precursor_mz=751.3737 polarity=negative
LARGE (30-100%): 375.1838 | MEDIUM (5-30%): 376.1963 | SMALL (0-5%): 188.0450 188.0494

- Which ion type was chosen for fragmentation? [2M-H]-
- Theoretical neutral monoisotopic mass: 376.1899
- Formula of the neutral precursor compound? C22H24N4O2
- What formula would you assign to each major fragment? 375.1838 C22H23N4O2-
- Annotated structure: Cc1[nH]c2ccnn2c(=O)c1CC(=O)N1c2ccccc2C2(C)CCCCC12
- Instrument: Bruker timsTOF Pro 2
- Collision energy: 40 eV
- CCS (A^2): 273.3
